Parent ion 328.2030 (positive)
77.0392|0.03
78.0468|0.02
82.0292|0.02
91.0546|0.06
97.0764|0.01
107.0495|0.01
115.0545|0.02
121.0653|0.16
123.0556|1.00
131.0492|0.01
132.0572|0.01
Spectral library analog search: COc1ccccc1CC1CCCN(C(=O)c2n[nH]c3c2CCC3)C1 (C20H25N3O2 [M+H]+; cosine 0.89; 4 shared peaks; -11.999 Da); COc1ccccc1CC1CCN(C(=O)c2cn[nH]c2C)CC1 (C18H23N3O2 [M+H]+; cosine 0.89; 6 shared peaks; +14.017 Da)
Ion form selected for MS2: [M+H]+
Monoisotopic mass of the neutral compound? 327.1947
Write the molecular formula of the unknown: C19H25N3O2
Structurally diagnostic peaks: 91.0546 = benzyl/tropylium; 77.0392 = phenyl
Index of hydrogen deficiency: 9
Which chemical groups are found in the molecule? amide; methoxy; benzene ring; pyrazole
Structure, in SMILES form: COc1ccc(C2CCCCCN2C(=O)c2cnn(C)c2C)cc1
Instrument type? Bruker timsTOF Pro 2
Which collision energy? 60 eV
CCS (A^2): 177.3
